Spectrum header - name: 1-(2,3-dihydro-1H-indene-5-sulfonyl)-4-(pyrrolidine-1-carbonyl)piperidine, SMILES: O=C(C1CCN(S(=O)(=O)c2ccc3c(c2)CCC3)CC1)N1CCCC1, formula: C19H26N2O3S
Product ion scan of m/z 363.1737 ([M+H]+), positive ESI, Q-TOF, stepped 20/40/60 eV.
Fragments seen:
Minor (≤ 5 %): 72.082	82.066 | Moderate (5–30 %): 91.055	115.055	126.092	145.077	210.059	264.106	292.101 | Major (> 30 %): 117.071	181.033	363.176
Ion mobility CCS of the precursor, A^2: 187.0
